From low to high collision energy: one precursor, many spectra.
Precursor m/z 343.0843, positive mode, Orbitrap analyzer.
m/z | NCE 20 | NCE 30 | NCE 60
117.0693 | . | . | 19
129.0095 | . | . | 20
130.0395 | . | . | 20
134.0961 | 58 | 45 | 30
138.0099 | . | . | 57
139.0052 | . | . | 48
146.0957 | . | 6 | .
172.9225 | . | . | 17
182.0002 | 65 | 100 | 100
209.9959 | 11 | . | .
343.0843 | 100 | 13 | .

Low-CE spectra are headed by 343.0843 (C18H16ClN2O3+); high-CE spectra are headed by 182.0002 (C8H5ClNO2+).
Question: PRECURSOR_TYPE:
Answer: [M+H]+
Question: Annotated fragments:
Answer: 209.9959 C9H5ClNO3+, 182.0002 C8H5ClNO2+, 138.0099 C7H5ClN+, 134.0961 C9H12N+, 117.0693 C9H9+
Question: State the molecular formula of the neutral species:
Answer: C18H15ClN2O3
Question: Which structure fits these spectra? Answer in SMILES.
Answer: Clc1ccc2oc(=O)n(CC(=O)N3CCc4ccccc4C3)c2c1
